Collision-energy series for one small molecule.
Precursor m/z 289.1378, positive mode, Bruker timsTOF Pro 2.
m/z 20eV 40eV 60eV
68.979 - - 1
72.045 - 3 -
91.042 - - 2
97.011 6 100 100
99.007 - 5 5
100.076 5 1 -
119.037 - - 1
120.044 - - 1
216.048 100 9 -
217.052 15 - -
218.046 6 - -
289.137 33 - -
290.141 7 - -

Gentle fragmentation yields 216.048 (C12H10NOS+) as the main ion, while stronger fragmentation makes 97.011 (C5H5S+) the main ion.
1. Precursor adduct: [M+H]+
2. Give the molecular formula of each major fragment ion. 216.048 C12H10NOS+; 97.011 C5H5S+
3. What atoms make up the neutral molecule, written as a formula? C16H20N2OS
4. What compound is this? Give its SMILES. CCN(CC)C(=O)c1ccc(NCc2cccs2)cc1
5. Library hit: N,N-diethyl-4-{[(thiophen-2-yl)methyl]amino}benzamide
